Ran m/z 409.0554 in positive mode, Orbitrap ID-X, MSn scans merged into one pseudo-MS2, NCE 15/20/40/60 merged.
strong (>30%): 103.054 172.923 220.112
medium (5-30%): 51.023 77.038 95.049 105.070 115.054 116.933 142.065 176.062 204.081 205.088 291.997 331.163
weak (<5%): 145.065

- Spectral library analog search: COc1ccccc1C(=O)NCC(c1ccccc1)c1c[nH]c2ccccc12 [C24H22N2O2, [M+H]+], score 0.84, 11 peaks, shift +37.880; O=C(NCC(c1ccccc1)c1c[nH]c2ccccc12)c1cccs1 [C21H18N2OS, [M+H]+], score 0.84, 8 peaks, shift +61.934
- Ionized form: [M+H]+
- Formula: C21H17BrN2O2
- Note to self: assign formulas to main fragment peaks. 220.112 C16H14N+; 172.923 C5H2BrO2+; 103.054 C8H7+
- Which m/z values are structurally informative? 77.038 = phenyl
- What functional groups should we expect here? amide, benzene ring, indole, furan, aryl bromide
- Inferred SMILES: O=C(NCC(c1ccccc1)c1c[nH]c2ccccc12)c1ccc(Br)o1
